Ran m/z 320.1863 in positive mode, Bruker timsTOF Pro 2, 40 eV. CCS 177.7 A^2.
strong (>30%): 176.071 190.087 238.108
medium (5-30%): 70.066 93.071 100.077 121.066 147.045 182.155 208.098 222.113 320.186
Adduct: [M+H]+
Formula: C18H25NO4
Groups: carboxylic acid; tertiary amine; benzene ring
Smiles: O=C(O)c1cccc(OCCN2CCOCC(C3CCC3)C2)c1
